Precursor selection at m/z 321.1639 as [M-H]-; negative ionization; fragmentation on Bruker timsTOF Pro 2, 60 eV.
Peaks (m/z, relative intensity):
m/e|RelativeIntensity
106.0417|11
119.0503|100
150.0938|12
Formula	C17H26N2O2S
Smiles	c1cc(O)ccc1CCCNC(=O)N(C)C1CCC(SC)C1
Name	1-[3-(4-hydroxyphenyl)propyl]-3-methyl-3-[3-(methylsulfanyl)cyclopentyl]urea
